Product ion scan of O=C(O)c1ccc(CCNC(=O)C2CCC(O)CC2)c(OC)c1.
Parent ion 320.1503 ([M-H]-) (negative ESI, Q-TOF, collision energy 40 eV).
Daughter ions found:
106.0429 100
142.0874 16
69.0349 14
140.0714 12
83.0507 11
121.0668 10
124.0774 9
86.0609 8
150.0308 6
118.0675 5
204.1028 3
119.0494 3
274.1493 2
116.0521 2
Collision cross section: 176.9
